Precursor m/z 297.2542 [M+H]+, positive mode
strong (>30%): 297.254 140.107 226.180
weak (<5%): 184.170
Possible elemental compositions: C17H32N2O2 (+1.8 ppm), C10H29FN8O (+7.0 ppm)
Chemical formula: C17H32N2O2
Which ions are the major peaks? 226.180 C13H24NO2+; 140.107 C8H14NO+
How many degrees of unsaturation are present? 3
Which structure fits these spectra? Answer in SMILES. CC(=O)N1CCN(CCCCC2CCOCC2)C(C)(C)C1
Instrument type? Bruker timsTOF Pro 2
Energy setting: 20 eV
